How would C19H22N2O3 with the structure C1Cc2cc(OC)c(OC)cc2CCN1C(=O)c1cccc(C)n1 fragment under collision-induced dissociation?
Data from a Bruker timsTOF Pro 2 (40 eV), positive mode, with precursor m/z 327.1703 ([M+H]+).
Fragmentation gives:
       Peak mass/charge       Abund
-----------------------------------
          1     92.0496       100.0
          2    120.0446         8.4
          3    160.0885         5.7
          4    191.1052         4.5
          5    176.0837         4.0
          6     65.0389         3.4
          7    327.1708         2.9
          8    179.1067         2.9
          9    175.1000         2.4
         10    206.1183         2.1
